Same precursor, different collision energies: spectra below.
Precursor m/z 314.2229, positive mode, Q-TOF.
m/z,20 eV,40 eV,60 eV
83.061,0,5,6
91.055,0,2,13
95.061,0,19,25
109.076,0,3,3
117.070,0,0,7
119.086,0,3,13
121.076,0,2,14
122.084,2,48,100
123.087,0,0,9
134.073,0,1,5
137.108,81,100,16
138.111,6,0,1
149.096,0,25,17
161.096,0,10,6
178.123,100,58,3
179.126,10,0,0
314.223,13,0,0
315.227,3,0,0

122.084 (C7H10N2+) becomes the base peak at high energy, while 178.123 (C11H16NO+) holds that role at low energy.
1. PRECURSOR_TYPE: [M+H]+
2. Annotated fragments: 178.123 C11H16NO+, 161.096 C11H13O+, 149.096 C10H13O+, 137.108 C8H13N2+, 122.084 C7H10N2+, 121.076 C7H9N2+, 119.086 C9H11+, 91.055 C7H7+
3. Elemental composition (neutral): C19H27N3O
4. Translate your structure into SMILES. COc1cccc2c1CCN(Cc1c[nH]nc1C(C)(C)C)CC2
